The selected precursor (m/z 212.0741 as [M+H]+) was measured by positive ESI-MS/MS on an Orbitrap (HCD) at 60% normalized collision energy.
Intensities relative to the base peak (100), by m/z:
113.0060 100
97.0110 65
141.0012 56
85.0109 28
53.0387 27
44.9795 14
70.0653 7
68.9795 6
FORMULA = C10H13NO2S
SMILES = O=C(O)c1ccc(CN2CCCC2)s1
